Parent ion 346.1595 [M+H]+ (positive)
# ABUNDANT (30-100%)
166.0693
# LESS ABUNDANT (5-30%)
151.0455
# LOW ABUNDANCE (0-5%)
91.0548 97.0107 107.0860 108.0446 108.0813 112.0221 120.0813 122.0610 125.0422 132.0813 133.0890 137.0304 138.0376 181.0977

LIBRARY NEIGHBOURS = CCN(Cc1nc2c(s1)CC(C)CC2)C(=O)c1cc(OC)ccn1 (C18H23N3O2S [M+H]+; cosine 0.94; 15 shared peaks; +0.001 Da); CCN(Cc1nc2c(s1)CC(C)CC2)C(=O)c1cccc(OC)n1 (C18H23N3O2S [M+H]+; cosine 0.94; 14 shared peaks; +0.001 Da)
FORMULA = C18H23N3O2S
FRAGMENTS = 181.0977 C9H13N2O2+; 166.0693 C9H12NS+; 151.0455 C8H9NS+; 112.0221 C5H6NS+
RDBE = 9
SMILES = CCN(Cc1nc2c(s1)CC(C)CC2)C(=O)c1cccc(=O)n1C
INSTRUMENT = Bruker timsTOF Pro 2
COLLISION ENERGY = 40 eV
CCS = 184.9
